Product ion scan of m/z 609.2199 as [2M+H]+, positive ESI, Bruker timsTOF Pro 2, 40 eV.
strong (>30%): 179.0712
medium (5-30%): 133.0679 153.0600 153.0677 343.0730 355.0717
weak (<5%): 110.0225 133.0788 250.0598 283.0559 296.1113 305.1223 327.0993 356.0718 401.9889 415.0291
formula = C15H16N2O5
smiles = Cc1ocnc1C(=O)NC(C)c1ccc(OCC(=O)O)cc1
